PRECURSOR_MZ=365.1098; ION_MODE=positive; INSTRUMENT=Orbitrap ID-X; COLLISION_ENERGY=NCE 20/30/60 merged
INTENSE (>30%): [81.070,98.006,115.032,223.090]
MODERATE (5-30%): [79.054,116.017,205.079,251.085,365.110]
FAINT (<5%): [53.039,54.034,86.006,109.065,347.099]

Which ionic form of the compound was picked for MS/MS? [M+H]+. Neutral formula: C16H20N4O2S2. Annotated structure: O=C(NCc1nccs1)C1CCC(C(=O)NCc2nccs2)CC1.
